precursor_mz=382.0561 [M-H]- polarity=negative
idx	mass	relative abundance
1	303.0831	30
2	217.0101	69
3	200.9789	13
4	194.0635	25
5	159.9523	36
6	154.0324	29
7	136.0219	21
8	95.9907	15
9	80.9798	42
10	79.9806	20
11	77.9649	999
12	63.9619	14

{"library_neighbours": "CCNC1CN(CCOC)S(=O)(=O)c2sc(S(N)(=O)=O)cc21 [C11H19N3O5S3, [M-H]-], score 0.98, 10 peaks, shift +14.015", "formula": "C12H21N3O5S3", "rdbe": "4", "class": "Organoheterocyclic compounds / Thienothiazines", "smiles": "CCNC1CN(CCCOC)S(=O)(=O)c2sc(S(N)(=O)=O)cc21", "name": "Brinzolamide", "instrument": "Orbitrap ID-X", "collision_energy": "45% (normalized)"}
